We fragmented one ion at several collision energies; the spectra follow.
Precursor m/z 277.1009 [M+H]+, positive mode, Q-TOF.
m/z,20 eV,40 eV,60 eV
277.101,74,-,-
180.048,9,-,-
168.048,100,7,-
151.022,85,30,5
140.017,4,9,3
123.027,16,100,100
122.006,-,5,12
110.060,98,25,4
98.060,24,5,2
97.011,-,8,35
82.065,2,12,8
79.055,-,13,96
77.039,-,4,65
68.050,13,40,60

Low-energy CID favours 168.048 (C8H10NOS+), whereas high-energy CID favours 123.027 (C7H7S+).
formula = C14H16N2O2S
smiles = Cc1noc(C)c1CNC(=O)c1sccc1C1CC1
